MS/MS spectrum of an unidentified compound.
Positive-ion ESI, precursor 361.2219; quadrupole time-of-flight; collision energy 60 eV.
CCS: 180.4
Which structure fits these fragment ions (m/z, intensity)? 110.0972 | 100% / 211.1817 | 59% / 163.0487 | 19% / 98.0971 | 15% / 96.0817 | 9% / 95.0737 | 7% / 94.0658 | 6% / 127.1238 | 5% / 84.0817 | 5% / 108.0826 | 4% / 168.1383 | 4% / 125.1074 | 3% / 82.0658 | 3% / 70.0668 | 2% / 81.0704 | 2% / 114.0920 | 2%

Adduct [M+H]+ -> M = 361.2219 - 1.0073 = 360.2146 Da
Mass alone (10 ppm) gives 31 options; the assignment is C17H27F3N4O, error +2.6 ppm, RDBE 5.
Peak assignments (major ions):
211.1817 C12H23N2O+, loss of C5H5F3N2
163.0487 C6H6F3N2+, loss of C11H22N2O
110.0972 C7H12N+, loss of C10H16F3N3O
98.0971 C6H12N+, loss of C11H16F3N3O
96.0817 C6H10N+, loss of C11H18F3N3O
Substructures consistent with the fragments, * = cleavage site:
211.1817 *CN1CCCC(CNC(=O)C(C)(C)C)C1
163.0487 *Cc1nccn1CC(F)(F)F
110.0972 *CC1CCCN(C*)C1
Candidate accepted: CC(C)(C)C(=O)NCC1CCCN(Cc2nccn2CC(F)(F)F)C1, C17H27F3N4O.
